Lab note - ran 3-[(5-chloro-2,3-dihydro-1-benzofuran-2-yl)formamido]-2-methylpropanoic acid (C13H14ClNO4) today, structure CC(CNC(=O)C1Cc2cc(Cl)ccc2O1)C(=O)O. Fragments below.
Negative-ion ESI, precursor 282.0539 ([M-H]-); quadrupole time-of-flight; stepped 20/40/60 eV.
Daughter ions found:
102.056 25
142.030 2
153.011 69
178.006 13
196.017 100
239.048 5
282.053 55
